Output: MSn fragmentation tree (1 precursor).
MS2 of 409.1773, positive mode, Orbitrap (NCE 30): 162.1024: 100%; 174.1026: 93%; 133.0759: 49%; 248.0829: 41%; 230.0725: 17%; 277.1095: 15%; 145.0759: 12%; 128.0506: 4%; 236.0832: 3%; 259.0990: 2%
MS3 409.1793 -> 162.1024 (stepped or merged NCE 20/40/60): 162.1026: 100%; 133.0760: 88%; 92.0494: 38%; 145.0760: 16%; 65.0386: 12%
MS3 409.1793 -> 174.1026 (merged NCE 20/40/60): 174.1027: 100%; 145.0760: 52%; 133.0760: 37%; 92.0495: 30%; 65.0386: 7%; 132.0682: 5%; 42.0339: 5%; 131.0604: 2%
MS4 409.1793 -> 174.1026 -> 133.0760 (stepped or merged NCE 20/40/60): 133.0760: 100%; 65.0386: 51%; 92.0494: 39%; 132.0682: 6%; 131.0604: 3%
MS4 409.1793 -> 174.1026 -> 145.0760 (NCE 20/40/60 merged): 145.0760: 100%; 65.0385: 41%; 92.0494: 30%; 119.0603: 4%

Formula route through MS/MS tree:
C21H22FN6O2+ -(C12H10FN3O2)-> C9H12N3+
C21H22FN6O2+ -(C11H10FN3O2)-> C10H12N3+ -(C2H3N)-> C8H9N2+
C21H22FN6O2+ -(C11H10FN3O2)-> C10H12N3+ -(CH3N)-> C9H9N2+
ADDUCT: [M+H]+
FORMULA: C21H21FN6O2
SMILES: O=C(NCc1ncccc1F)c1coc(CCNCCc2nc3ccccc3[nH]2)n1
